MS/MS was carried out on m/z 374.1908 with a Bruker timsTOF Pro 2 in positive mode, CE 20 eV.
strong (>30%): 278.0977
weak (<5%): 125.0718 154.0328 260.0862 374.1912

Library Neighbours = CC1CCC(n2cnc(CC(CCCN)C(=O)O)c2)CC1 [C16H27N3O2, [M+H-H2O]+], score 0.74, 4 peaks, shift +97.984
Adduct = [M+H]+
Candidate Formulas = C20H24F5N (+1.7 ppm), C11H29FN7O2PS (+2.7 ppm), C20H27N3O2S (+3.0 ppm), C12H31N5O4S2 (+4.8 ppm); 67 CHNOPSFCl formulas within 10 ppm
Formula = C20H27N3O2S
Smiles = CCc1nc(CC(=O)NCc2ccnc(OC3CCC(C)CC3)c2)cs1
